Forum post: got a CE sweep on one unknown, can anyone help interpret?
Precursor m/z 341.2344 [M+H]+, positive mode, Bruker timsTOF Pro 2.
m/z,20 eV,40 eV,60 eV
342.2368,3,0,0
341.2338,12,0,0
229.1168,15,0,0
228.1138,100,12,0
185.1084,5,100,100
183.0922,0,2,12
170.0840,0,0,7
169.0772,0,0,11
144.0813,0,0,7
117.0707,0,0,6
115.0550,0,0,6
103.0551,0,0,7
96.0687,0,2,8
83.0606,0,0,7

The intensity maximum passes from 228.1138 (C13H14N3O+) at low energy to 185.1084 (C12H13N2+) at high energy.
1. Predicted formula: C20H28N4O
2. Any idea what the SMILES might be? Cn1ccnc1CC(NC(=O)N1CC(C)(C)C1(C)C)c1ccccc1
